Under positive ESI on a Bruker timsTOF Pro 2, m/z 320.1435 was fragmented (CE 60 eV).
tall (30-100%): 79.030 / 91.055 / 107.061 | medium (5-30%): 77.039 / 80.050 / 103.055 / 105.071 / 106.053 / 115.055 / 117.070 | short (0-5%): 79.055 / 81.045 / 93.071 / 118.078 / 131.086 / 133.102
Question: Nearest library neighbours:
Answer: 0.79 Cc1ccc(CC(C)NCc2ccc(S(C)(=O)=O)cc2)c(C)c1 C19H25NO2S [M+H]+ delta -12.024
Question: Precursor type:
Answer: [M+H]+
Question: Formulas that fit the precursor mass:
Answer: C16H21N3O2S (+2.4 ppm), C14H23FNO4P (+4.2 ppm), C13H25ClF3NS (+4.4 ppm); 43 CHNOPSFCl formulas within 10 ppm
Question: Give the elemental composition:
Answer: C16H21N3O2S
Question: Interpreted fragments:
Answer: 118.078 C9H10+, 117.070 C9H9+, 115.055 C9H7+, 107.061 C6H7N2+, 106.053 C6H6N2+, 79.055 C6H7+, 79.030 C4H3N2+, 77.039 C6H5+
Question: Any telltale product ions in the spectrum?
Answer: 77.039 = phenyl
Question: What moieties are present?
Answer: sulfonamide, benzene ring
Question: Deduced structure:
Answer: CC(NS(=O)(=O)c1ccc(C(C)(C)C)cc1)c1cnccn1
